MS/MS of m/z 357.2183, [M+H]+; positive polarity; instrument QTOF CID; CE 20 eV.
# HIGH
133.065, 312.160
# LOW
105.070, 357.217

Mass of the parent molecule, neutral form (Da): 356.2100
What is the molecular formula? C21H28N2O3
Q: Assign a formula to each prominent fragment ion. 312.160 C19H22NO3+, 133.065 C9H9O+
Proposed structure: c1c(C(CNC(=O)c2cc(C)cc(C)c2)N(C)C)ccc(OC)c1OC
